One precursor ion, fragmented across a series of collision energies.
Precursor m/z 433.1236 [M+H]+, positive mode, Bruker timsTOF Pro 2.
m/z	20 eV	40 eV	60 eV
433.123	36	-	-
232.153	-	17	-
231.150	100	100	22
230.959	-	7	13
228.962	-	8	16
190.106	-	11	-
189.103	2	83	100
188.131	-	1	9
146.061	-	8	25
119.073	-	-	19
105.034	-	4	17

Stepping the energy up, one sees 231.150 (C14H19N2O+) lose its lead to 189.103 (C11H13N2O+).
1. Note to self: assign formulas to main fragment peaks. 231.150 C14H19N2O+; 228.962 C7H6BrN2O2+; 189.103 C11H13N2O+; 146.061 C9H8NO+; 119.073 C8H9N+; 105.034 C7H5O+
2. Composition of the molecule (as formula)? C20H25BrN4O2
3. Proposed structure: CC(C)N1CCN(c2ccc(C(=O)Nc3cn(C)cc(Br)c3=O)cc2)CC1
